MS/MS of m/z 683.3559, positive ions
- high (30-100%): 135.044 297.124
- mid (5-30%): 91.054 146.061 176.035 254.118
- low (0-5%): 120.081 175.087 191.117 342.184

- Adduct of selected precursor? [2M+H]+
- Formula: C19H23N3O3
- Exercise: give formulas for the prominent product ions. 297.124 C17H17N2O3+; 176.035 C9H6NO3+; 146.061 C9H8NO+; 135.044 C8H7O2+; 120.081 C8H10N+; 91.054 C7H7+
- What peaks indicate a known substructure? 135.044 = methylenedioxybenzyl or methoxybenzoyl; 91.054 = benzyl/tropylium
- Give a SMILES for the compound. CN(C)Cc1ccc(CNC(=O)NCc2ccc3c(c2)OCO3)cc1
- Instrument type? Bruker timsTOF Pro 2
- CE: 60 eV
- Collision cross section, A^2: 248.3
